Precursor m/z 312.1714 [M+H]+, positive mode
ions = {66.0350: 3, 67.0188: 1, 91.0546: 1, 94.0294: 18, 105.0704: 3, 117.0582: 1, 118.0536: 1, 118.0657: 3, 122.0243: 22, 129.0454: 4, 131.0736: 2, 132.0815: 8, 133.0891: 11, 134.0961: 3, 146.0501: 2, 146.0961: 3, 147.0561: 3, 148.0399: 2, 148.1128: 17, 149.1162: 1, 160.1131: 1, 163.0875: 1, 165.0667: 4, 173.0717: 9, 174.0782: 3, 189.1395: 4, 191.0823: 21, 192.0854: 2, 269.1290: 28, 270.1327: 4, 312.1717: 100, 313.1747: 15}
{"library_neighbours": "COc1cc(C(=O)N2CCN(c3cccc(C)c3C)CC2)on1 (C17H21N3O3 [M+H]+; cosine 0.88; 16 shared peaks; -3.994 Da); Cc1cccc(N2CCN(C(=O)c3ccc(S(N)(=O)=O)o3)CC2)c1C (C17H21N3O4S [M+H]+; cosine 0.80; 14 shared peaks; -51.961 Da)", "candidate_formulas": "C15H22FN3O3 (-1.3 ppm), C18H21N3O2 (+2.4 ppm), C12H23F2N3O4 (-4.9 ppm), C12H26ClN3O4 (+9.4 ppm); 24 CHNOPSFCl formulas within 10 ppm", "formula": "C18H21N3O2", "fragments": "269.1290 C16H17N2O2+; 191.0823 C10H11N2O2+; 122.0243 C6H4NO2+", "smiles": "Cc1cccc(N2CCN(C(=O)c3cc[nH]c(=O)c3)CC2)c1C", "instrument": "Bruker timsTOF Pro 2", "collision_energy": "20/40/60 eV combined", "ccs": "181.2"}
